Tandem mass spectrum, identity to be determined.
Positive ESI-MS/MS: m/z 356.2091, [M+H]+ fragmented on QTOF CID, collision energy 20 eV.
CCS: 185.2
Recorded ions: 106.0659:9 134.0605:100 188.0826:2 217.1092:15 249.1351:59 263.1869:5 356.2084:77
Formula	C19H25N5O2
Smiles	COCc1n[nH]c(C2CN(C(=O)c3cccn3C3CC3)CC2C2CC2)n1
